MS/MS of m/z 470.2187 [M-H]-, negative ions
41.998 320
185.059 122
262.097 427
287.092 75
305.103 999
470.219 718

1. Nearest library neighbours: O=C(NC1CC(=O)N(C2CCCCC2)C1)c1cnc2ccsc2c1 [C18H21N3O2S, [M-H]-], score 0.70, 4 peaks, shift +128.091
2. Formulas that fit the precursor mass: C21H40Cl2FN3OS (+1.4 ppm), C18H39FN5O2PS2 (-1.5 ppm), C27H29N5O3 (-2.3 ppm), C22H32F3N5OS (-4.2 ppm), C21H35Cl2N7O (-4.3 ppm); 75 CHNOPSFCl formulas within 5 ppm
3. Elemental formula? C27H29N5O3
4. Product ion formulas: 305.103 C17H13N4O2-; 262.097 C16H12N3O-; 185.059 C10H7N3O-; 41.998 CNO-
5. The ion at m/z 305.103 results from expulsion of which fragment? C10H15NO
6. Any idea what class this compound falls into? Benzene and substituted derivatives / Diphenylethers
7. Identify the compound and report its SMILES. C1CC(C2CCNc3c(C(N)=O)c(-c4ccc(Oc5ccccc5)cc4)nn32)CCN1C(=O)C=C
8. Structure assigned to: Zanubrutinib
9. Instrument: Orbitrap ID-X
10. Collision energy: stepped or merged NCE 20/45/60
